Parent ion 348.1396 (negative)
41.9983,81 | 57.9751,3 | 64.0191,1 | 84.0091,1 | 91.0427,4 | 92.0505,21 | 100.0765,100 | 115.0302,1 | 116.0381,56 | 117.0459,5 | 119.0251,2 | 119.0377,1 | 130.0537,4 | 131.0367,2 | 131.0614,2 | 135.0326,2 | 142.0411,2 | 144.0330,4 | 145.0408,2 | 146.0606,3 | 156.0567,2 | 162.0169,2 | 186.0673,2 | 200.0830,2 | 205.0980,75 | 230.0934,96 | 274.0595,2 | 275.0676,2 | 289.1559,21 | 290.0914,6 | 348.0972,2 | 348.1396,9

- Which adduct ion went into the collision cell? [M-H]-
- What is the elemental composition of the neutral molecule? C17H23N3O3S
- State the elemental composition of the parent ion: C17H22N3O3S-
- What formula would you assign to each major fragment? 205.0980 C11H13N2O2-, 116.0381 C7H4N2-, 100.0765 C5H10NO-, 92.0505 C6H6N-, 41.9983 CNO-
- Which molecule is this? 2,2-dimethyl-N-{[4-(morpholin-4-ylcarbonyl)phenyl]carbamothioyl}propanamide
- What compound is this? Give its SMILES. CC(C)(C)C(=O)NC(=S)Nc1ccc(C(=O)N2CCOCC2)cc1
- MS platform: Orbitrap ID-X, MSn scans merged into one pseudo-MS2
- CE: merged NCE 20/30/40/60
